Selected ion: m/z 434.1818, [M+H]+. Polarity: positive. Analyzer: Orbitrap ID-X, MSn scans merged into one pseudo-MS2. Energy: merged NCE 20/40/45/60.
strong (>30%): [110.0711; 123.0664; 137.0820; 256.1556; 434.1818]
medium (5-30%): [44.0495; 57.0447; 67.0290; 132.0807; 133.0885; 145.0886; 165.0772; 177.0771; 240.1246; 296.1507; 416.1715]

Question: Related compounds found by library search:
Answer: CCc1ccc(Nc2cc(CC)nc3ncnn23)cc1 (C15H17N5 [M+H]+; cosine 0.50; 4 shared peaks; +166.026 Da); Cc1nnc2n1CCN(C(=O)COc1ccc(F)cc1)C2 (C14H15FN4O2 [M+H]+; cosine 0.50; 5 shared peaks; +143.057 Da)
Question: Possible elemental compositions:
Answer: C15H24F5N5O4 (-0.7 ppm), C23H23N5O4 (-1.1 ppm), C17H28ClF4N3O3 (-2.3 ppm); 75 CHNOPSFCl formulas within 5 ppm
Question: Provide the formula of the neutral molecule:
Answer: C23H23N5O4
Question: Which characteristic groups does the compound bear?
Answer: amide; aniline nitrogen; benzene ring; piperazine; pyrimidine
Question: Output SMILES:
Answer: c1cc2c(cc1OCC(=O)Nc1cc(N3CCN(c4ccccc4)CC3)ncn1)OCO2
